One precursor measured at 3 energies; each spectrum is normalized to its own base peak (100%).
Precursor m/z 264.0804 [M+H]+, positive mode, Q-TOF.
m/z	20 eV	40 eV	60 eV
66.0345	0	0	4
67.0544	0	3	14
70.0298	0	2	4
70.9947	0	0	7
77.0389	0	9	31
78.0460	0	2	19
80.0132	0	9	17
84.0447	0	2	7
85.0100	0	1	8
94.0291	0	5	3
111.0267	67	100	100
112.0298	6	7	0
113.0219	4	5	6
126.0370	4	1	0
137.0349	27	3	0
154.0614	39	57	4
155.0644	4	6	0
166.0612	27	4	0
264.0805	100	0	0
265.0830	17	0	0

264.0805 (C12H14N3O2S+) rules the low-energy spectrum, and 111.0267 (C6H7S+) rules the high-energy one.
{"formula": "C12H13N3O2S", "smiles": "c1csc(CNC(=O)c2ccc(=O)n(C)n2)c1C"}
